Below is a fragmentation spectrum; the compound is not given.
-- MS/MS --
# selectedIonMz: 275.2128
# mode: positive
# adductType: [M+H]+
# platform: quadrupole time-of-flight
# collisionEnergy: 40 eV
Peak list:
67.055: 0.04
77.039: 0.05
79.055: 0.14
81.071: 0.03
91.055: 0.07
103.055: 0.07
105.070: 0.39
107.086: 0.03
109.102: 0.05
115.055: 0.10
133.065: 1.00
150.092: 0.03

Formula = C17H26N2O
Groups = amide; primary amine; benzene ring
Name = 2-ethyl-N-{[(1r,4r)-4-(aminomethyl)cyclohexyl]methyl}benzamide
Smiles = C(=O)(NCC1CCC(CN)CC1)c1ccccc1CC
